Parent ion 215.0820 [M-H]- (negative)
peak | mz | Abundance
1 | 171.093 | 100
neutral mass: 216.0899
candidate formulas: C7H13ClN6 (+1.2 ppm), C12H12N2O2 (-2.8 ppm), C7H12F4N2O (+3.2 ppm); 4 CHNOPSFCl formulas within 5 ppm
formula: C12H12N2O2
smiles: Cc1cccc(-c2nc(C(=O)O)c(C)[nH]2)c1
instrument: Orbitrap ID-X
collision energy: 30% (normalized)
